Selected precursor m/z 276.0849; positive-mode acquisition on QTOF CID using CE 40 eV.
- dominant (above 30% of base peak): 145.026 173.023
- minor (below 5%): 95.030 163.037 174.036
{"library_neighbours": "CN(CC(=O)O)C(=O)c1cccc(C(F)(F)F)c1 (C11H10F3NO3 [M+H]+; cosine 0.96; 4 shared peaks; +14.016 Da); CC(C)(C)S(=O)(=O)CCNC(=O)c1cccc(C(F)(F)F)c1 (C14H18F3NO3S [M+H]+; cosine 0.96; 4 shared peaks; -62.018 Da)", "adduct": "[M+H]+", "candidate_formulas": "C9H13F4NO4 (-1.6 ppm), C7H16ClF2N5S (-2.5 ppm), C12H12F3NO3 (+2.5 ppm), C10H14F5NS (+3.3 ppm); 31 CHNOPSFCl formulas within 10 ppm", "formula": "C12H12F3NO3", "rdbe": "6", "smiles": "CC(C(=O)O)N(C)C(=O)c1ccc(C(F)(F)F)cc1"}
